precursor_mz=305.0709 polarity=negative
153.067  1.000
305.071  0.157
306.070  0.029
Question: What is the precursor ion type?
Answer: [M-H]-
Question: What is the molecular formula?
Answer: C15H15ClN2O3
Question: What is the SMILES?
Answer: O=C1CC(N(C(=O)Cc2ccc(Cl)cc2)C2CC2)C(=O)N1
Question: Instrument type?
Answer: Bruker timsTOF Pro 2
Question: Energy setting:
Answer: 20 eV
Question: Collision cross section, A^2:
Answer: 171.9
